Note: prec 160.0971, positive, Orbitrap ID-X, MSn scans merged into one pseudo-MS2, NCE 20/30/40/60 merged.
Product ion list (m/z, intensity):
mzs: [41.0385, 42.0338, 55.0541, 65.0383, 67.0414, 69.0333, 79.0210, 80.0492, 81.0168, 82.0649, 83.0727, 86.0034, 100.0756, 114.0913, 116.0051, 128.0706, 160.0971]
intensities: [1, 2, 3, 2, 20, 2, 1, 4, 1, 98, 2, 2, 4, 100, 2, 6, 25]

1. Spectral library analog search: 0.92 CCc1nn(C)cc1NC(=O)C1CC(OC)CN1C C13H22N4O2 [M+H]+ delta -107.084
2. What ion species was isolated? [M+H]+
3. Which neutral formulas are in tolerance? C7H13NO3 (+1.8 ppm)
4. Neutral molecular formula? C7H13NO3
5. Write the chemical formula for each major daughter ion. 128.0706 C6H10NO2+, 114.0913 C6H12NO+, 100.0756 C5H10NO+, 82.0649 C5H8N+, 67.0414 C4H5N+
6. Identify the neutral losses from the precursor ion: CH4O (methanol) to 128.0706; CH2O2 (formic acid (or H2O + CO)) to 114.0913
7. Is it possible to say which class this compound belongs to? Organic acids and derivatives > Carboxylic acids and derivatives
8. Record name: (2S,4S)-4-Methoxy-1-methylpyrrolidine-2-carboxylic acid
9. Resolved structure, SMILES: COC1CC(C(=O)O)N(C)C1
10. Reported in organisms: Petiveria alliacea
